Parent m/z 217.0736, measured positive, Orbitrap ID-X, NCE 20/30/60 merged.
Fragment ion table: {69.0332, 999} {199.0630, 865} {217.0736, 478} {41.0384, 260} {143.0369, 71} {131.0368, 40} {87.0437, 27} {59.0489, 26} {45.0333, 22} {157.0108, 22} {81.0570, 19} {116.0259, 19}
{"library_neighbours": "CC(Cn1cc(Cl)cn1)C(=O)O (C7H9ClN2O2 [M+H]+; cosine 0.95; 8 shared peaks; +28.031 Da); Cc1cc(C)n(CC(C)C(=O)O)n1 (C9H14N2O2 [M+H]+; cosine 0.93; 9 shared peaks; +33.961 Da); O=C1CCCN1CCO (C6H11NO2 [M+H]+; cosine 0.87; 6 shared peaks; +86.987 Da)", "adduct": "[M+H]+", "candidate_formulas": "C9H13ClN2O2 (-1.1 ppm), C7H9FN4O3 (+2.1 ppm), C5H11F3N4S (+3.1 ppm); 5 CHNOPSFCl formulas within 5 ppm", "formula": "C9H13ClN2O2", "precursor_ion": "C9H14ClN2O2+", "neutral_losses": "H2O (water) to 199.0630", "smiles": "Cc1nn(CC(C)C(=O)O)c(C)c1Cl"}
